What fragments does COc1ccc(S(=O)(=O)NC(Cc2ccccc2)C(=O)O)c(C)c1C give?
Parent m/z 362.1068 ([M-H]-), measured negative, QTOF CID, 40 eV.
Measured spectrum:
Mass = 63.9632,120.0576,120.0622,135.0688,135.0819,136.0528,184.0198,199.0308,199.0440,214.0557
Relative = 7,10,2,10,64,8,10,22,100,31
assignment = O2S-,C8H8O-,-,C8H9NO-,C9H11O-,-,-,C8H9NO3S-,C9H11O3S-,C9H12NO3S-
Ion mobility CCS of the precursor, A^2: 186.2
